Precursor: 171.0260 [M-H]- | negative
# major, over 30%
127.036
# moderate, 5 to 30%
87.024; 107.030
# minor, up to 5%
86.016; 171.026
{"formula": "C8H6F2O2", "smiles": "C(=O)(O)Cc1ccc(F)c(F)c1", "name": "3,4-Difluorophenylacetic acid", "instrument": "Orbitrap ID-X, MSn scans merged into one pseudo-MS2", "collision_energy": "NCE 15/20/40/60 merged"}
